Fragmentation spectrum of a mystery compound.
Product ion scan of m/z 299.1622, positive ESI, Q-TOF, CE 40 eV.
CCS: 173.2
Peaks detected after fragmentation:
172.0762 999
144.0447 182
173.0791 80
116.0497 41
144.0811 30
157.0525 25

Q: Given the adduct [M+H]+, what is the neutral mass? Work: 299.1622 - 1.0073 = 298.1549 Da.
How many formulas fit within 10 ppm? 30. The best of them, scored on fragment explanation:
C7H20ClFN10 +1.4 ppm, 92%
C12H19FN6O2 -1.4 ppm, 13%
C15H18N6O +2.4 ppm, 94%
C9H20F2N6O3 -5.3 ppm, 8%
C10H18F4N6 +6.8 ppm, 87%
Given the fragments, C15H18N6O is the most plausible formula (+2.4 ppm; RDBE 10).
Consistent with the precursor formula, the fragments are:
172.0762 C11H10NO+, loss of C4H9N5
144.0447 C9H6NO+, loss of C6H13N5
116.0497 C8H6N+, loss of C7H13N5O
Assign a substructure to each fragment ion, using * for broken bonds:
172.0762 *C(=O)c1cn(CC)c2ccccc12
144.0447 *C(=O)c1cn(*)c2ccccc12
116.0497 *c1cn(*)c2ccccc12
So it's CCn1cc(C(=O)Nc2nc(N(C)C)n[nH]2)c2ccccc21, which fits C15H18N6O.
